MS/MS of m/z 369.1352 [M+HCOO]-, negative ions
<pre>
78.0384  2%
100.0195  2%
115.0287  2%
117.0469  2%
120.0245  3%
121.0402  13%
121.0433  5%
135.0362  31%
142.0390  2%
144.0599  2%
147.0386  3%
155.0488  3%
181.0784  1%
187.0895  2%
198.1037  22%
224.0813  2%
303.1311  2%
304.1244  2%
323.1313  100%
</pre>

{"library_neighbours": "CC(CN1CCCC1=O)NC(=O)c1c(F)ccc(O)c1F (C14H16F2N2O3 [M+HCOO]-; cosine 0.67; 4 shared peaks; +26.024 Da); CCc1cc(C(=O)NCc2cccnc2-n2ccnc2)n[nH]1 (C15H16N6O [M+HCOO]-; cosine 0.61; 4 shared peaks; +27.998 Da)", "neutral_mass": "324.1386", "candidate_formulas": "C11H22FN4O4P (+2.2 ppm), C10H18F2N6O4 (+3.8 ppm), C10H18F6N4O (-4.6 ppm), C18H17FN4O (-5.1 ppm), C12H25ClN4O2S (-5.2 ppm); 49 CHNOPSFCl formulas within 10 ppm", "formula": "C18H17FN4O", "smiles": "N#Cc1ccc(N2CCCC(NC(=O)c3cccnc3)C2)c(F)c1", "instrument": "Bruker timsTOF Pro 2", "collision_energy": "20/40/60 eV combined", "ccs": "189.5"}
